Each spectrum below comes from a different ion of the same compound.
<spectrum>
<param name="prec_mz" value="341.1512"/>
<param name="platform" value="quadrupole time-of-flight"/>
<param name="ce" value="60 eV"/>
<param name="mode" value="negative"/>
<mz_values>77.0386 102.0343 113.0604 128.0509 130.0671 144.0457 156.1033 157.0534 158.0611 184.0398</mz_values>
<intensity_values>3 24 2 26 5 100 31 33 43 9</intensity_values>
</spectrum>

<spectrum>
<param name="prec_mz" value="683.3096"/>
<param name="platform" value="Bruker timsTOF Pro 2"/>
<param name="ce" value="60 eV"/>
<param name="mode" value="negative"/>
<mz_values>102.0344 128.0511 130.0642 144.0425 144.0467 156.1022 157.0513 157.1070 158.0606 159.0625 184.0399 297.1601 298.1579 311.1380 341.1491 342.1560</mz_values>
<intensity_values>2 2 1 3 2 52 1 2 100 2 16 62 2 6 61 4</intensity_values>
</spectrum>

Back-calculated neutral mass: 342.1585 from 341.1512 as [M-H]-, 342.1584 from 683.3096 as [2M-H]-.
{"formula": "C19H22N2O4", "fragments": "from the [M-H]- precursor, 158.0611 C10H8NO-; 157.0534 C10H7NO-; 156.1033 C8H14NO2-; 144.0457 C9H6NO-; 128.0509 C9H6N-", "smiles": "CC(C)C1(C(=O)O)CCN(C(=O)Cn2ccc(=O)c3ccccc32)C1"}
